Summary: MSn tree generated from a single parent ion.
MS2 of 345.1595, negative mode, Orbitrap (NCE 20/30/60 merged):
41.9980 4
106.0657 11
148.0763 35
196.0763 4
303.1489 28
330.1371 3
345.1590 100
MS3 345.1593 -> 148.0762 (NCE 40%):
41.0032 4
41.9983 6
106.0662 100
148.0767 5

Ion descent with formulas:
C22H21N2O2- -(C13H11NO)-> C9H10NO-
Adduct	[M-H]-
Formula	C22H22N2O2
Smiles	CC(=O)Nc1ccc(C)c(C(=O)NC(C)c2cccc3ccccc23)c1
Name	PLpro inhibitor
